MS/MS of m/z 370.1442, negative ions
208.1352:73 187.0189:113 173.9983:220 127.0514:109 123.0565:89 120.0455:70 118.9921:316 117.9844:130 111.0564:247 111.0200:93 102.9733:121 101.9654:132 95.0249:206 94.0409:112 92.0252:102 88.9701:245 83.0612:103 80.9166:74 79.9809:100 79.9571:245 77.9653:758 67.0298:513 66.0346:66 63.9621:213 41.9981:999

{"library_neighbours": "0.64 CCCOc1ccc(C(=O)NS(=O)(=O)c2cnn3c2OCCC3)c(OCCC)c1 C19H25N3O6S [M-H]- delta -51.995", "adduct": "[M-H]-", "candidate_formulas": "C16H25N3O5S (0.0 ppm), C19H30ClNS2 (+1.8 ppm), C10H26N7O4PS (+2.7 ppm), C17H26FN3OS2 (+3.6 ppm), C21H22FNO4 (-4.9 ppm); 42 CHNOPSFCl formulas within 5 ppm", "formula": "C16H25N3O5S", "fragments": "118.9921 C2H3N2O2S-, 111.0564 C5H7N2O-, 77.9653 NO2S-, 67.0298 C3H3N2-, 41.9981 CNO-", "smiles": "CC(C)C1CC(CC(=O)NS(=O)(=O)c2cnn3c2OCCC3)CCO1", "instrument": "Orbitrap ID-X", "collision_energy": "NCE 60%"}
